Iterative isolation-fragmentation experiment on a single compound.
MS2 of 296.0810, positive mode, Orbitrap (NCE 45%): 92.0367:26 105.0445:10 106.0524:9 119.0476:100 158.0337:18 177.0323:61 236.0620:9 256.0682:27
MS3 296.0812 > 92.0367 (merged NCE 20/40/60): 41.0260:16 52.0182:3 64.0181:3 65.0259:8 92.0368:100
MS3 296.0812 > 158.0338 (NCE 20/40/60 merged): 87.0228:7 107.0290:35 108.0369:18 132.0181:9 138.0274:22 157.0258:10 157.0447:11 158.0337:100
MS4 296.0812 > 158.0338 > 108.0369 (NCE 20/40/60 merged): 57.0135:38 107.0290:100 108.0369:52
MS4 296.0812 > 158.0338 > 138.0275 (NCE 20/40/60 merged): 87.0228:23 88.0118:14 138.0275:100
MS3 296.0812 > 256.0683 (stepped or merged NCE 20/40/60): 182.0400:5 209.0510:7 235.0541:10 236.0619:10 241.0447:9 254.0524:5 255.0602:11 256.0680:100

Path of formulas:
C14H10F4N3+ -(C9H6F4N)-> C5H4N2+
C14H10F4N3+ -(F2H2)-> C14H8F2N3+
Question: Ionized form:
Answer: [M+H]+
Question: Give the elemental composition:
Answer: C14H9F4N3
Question: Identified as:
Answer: 5-({[3-fluoro-5-(trifluoromethyl)phenyl]methyl}amino)pyridine-2-carbonitrile
Question: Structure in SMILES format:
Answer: N#Cc1ccc(NCc2cc(F)cc(C(F)(F)F)c2)cn1
